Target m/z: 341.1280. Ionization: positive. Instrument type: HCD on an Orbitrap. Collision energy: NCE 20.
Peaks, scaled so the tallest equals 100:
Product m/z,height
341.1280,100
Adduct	[M+H]+
Formula	C22H16N2O2
Smiles	c1cc(-c2nc(-c3ccccc3)c(-c3ccccc3)[nH]2)ccc1C(=O)O
